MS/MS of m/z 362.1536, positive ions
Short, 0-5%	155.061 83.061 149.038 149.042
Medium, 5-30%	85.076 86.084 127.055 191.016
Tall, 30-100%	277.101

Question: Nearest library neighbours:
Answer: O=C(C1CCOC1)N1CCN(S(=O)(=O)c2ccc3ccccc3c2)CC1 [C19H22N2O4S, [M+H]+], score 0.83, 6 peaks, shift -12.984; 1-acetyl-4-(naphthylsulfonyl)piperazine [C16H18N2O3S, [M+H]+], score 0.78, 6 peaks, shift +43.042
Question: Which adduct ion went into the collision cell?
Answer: [M+H]+
Question: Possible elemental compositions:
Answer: C18H23N3O3S (+0.9 ppm), C12H23ClF3N5O2 (-8.1 ppm), C13H27ClF2N3O2P (-9.5 ppm); 77 CHNOPSFCl formulas within 10 ppm
Question: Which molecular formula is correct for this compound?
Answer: C18H23N3O3S
Question: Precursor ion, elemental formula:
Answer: C18H24N3O3S+
Question: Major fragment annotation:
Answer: 277.101 C14H17N2O2S+; 191.016 C10H7O2S+; 127.055 C10H7+; 86.084 C4H10N2+; 85.076 C4H9N2+
Question: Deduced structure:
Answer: CC(C)(N)C(=O)N1CCN(S(=O)(=O)c2ccc3ccccc3c2)CC1
Question: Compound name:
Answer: 2-amino-2-methyl-1-[4-(naphthalene-2-sulfonyl)piperazin-1-yl]propan-1-one
Question: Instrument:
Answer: Bruker timsTOF Pro 2
Question: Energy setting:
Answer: 40 eV
Question: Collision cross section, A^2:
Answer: 185.7
